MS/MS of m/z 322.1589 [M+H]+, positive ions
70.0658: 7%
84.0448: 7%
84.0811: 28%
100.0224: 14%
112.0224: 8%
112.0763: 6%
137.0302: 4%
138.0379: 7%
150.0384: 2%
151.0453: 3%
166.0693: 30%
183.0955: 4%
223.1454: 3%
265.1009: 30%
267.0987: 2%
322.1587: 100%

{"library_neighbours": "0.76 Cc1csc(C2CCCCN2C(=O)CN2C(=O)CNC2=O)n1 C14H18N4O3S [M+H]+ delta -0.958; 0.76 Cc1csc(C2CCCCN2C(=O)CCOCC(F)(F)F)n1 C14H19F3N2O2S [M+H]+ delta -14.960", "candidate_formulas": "C16H23N3O2S (+1.6 ppm), C9H23F3N5O2P (-7.9 ppm), C13H25Cl2N5 (+9.1 ppm); 33 CHNOPSFCl formulas within 10 ppm", "formula": "C16H23N3O2S", "groups": "amide; lactam; piperidine; thiazole", "smiles": "CCN1CC(C(=O)N2CCCCC2c2nc(C)cs2)CC1=O", "instrument": "Bruker timsTOF Pro 2", "collision_energy": "stepped 20/40/60 eV", "ccs": "169.5"}
